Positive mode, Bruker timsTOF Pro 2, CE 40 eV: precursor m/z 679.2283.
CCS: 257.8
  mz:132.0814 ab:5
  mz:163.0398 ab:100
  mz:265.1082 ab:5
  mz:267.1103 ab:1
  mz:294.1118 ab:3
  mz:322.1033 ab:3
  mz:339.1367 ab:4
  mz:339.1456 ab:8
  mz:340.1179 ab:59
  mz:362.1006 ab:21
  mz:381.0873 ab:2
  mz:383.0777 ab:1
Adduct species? [2M+H]+
Which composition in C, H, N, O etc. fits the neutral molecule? C19H17NO5
Rings/DBs: 12
Proposed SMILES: O=C(O)C1CN(C(=O)c2ccc3c(c2)OCCO3)Cc2ccccc21
Name: 2-(2,3-dihydro-1,4-benzodioxine-6-carbonyl)-1,2,3,4-tetrahydroisoquinoline-4-carboxylic acid
